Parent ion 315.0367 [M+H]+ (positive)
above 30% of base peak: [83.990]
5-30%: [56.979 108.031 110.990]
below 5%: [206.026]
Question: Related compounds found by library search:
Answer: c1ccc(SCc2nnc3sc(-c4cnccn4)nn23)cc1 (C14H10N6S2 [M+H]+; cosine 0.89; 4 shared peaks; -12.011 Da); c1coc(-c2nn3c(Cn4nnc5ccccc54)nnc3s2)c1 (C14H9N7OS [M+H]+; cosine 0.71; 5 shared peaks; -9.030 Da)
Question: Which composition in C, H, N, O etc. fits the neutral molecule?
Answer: C14H10N4OS2
Question: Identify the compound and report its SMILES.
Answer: c1ccc(SCc2nnc3sc(-c4ccco4)nn23)cc1
Question: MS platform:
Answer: Orbitrap ID-X
Question: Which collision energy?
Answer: NCE 60%
